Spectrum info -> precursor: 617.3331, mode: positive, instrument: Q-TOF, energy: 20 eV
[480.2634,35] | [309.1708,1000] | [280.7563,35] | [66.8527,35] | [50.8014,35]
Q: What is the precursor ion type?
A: [2M+H]+
Q: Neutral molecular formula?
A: C18H20N4O
